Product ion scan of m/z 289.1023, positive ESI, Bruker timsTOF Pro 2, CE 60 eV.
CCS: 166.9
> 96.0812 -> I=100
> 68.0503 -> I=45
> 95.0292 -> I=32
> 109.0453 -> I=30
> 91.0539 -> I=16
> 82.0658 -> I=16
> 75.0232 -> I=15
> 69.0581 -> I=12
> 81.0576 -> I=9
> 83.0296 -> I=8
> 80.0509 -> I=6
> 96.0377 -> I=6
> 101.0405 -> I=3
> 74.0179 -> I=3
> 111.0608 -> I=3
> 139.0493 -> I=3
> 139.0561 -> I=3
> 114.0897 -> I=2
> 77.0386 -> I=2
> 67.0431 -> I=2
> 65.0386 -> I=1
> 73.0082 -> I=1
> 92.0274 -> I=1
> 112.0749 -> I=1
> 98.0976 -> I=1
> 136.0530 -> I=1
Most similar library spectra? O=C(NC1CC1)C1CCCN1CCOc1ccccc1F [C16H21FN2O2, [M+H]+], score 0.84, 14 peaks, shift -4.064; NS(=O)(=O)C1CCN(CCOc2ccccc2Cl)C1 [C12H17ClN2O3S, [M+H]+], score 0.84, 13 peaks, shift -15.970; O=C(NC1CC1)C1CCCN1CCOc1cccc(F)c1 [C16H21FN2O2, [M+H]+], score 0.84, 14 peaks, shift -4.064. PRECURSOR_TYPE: [M+H]+. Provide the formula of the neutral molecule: C12H17FN2O3S. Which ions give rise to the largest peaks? 109.0453 C7H6F+; 96.0812 C6H10N+; 95.0292 C6H4F+; 91.0539 C7H7+; 82.0658 C5H8N+; 75.0232 C6H3+; 69.0581 C4H7N+; 68.0503 C4H6N+. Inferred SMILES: NS(=O)(=O)C1CCN(CCOc2ccc(F)cc2)C1.
